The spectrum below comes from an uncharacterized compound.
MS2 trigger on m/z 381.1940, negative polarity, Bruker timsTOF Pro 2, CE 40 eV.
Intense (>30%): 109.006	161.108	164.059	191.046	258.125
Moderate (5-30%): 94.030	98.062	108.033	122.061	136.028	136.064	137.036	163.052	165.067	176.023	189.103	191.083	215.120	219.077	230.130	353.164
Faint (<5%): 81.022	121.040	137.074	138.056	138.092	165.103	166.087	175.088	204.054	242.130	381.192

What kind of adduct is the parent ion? [M-H]-. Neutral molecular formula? C21H26N4O3. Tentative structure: CC(NC(=O)c1coc(C2CCC2)n1)C(=O)Nc1cccc(N2CCCC2)c1.
